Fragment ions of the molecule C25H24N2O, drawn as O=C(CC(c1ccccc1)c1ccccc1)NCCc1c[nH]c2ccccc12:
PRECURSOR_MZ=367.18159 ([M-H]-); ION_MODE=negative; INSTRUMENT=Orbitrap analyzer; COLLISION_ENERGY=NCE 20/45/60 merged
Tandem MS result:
41.99794 = 48 CNO- / 92.04973 = 30 / 116.04965 = 3 C8H6N- / 130.06518 = 3 C9H8N- / 131.04918 = 4 C9H7O- / 159.09151 = 8 C10H11N2- / 179.08516 = 3 C14H11- / 207.08000 = 6 C15H11O- / 224.10636 = 58 C15H14NO- / 367.17905 = 100 C25H23N2O-
